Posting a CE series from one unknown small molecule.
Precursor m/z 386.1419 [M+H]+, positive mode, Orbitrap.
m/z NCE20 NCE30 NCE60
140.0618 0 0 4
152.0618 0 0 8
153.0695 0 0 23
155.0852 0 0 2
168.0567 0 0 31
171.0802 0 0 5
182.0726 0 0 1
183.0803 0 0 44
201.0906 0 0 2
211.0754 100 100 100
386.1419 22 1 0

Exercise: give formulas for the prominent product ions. 211.0754 C14H11O2+; 183.0803 C13H11O+; 168.0567 C12H8O+; 153.0695 C12H9+
Composition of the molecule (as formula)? C21H23NO4S
Enter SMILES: COC(=O)CSC1CCN(C(=O)c2ccc(-c3cccc(OC)c3)cc2)C1
